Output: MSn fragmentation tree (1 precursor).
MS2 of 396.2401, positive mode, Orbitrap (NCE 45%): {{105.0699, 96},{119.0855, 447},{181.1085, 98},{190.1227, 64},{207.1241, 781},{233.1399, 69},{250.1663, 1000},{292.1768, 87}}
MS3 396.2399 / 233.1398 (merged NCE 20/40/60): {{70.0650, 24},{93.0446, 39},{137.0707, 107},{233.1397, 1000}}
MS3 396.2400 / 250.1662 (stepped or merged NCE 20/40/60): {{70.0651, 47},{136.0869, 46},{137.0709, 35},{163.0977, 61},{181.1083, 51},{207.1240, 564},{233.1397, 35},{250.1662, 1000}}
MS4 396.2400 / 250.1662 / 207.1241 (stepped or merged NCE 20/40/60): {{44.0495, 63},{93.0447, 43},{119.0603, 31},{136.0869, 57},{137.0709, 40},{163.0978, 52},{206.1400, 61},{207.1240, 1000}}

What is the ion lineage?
C22H30N5O2+, minus C10H13NO gives C12H17N4O+
C22H30N5O2+, minus C10H10O gives C12H20N5O+, minus C2H5N gives C10H15N4O+
- What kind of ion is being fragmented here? [M+H]+
- What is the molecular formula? C22H29N5O2
- Translate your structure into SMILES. C1CN(c2cc(N3CCN(C(=O)Cc4cccc(CC)c4)CC3)ncn2)CCO1
